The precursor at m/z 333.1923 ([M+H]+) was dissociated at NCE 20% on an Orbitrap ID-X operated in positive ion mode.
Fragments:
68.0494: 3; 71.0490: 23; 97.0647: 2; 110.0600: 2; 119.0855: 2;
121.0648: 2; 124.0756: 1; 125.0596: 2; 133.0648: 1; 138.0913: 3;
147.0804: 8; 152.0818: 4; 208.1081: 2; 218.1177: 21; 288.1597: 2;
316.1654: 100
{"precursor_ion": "C17H25N4O3+", "fragments": "316.1654 C17H22N3O3+; 147.0804 C10H11O+; 71.0490 C4H7O+", "neutral_losses": "H3N (ammonia) to 316.1654", "formula": "C17H24N4O3", "rdbe": "8", "groups": "alcohol; primary amine; benzene ring", "smiles": "Cc1ccccc1OCC(O)Cn1cc(C(N)C2CCCO2)nn1"}
